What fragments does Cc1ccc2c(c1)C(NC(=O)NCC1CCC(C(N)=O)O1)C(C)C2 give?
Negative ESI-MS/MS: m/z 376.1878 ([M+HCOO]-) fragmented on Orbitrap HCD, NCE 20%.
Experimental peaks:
44.9977 → 100
126.0556 → 3
143.0822 → 16
330.1826 → 25
